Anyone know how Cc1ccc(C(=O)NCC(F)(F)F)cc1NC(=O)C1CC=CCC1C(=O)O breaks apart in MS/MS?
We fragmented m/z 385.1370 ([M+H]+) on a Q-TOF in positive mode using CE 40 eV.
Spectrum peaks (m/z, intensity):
#	m/z	relative abundance %	assignment
1	367.128	5	C18H18F3N2O3+
2	297.085	7	C14H12F3N2O2+
3	268.096	5	C16H14NO3+
4	259.069	100	C11H10F3N2O2+
5	240.102	20	C15H14NO2+
6	233.089	18	C10H12F3N2O+
7	231.075	33	C10H10F3N2O+
8	216.064	23	C10H9F3NO+
9	214.124	8
10	212.106	5	C14H14NO+
11	188.069	9	C9H9F3N+
12	172.077	5
13	160.040	34	C9H6NO2+
14	134.060	15	C8H8NO+
15	117.034	17
16	108.081	45	C7H10N+
17	107.050	5
18	81.070	30	C6H9+
19	79.054	24	C6H7+
